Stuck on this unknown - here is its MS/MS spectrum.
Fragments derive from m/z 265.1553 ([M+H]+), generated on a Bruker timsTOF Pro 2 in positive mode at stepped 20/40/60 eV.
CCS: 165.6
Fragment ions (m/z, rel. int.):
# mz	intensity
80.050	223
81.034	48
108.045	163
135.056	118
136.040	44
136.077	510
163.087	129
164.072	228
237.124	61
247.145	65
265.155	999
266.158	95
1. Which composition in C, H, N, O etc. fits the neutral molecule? C14H20N2O3
2. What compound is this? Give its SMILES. CCOc1cccc(CC(=O)NC2CC(CO)C2)n1
